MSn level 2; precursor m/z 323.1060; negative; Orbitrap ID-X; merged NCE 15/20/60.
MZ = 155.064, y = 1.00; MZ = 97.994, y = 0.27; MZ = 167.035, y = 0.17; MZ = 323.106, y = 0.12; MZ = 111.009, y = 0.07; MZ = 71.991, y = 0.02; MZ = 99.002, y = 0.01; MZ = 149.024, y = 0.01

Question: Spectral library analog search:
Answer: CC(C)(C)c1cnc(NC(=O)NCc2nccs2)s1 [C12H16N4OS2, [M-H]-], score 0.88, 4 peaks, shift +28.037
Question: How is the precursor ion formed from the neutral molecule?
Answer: [M-H]-
Question: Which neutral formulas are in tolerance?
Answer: C8H15ClF2N10 (-1.5 ppm), C15H20N2O4S (-3.4 ppm), C11H16N8O2S (+4.9 ppm); 31 CHNOPSFCl formulas within 5 ppm
Question: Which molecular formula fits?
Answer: C15H20N2O4S
Question: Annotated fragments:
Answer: 167.035 C8H7O4-; 155.064 C7H11N2S-; 97.994 C3H2N2S-
Question: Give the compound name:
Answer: 3-[(4-tert-butyl-1,3-thiazol-2-yl)carbamoyl]-7-oxabicyclo[2.2.1]heptane-2-carboxylic acid
Question: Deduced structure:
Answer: CC(C)(C)c1csc(NC(=O)C2C3CCC(O3)C2C(=O)O)n1
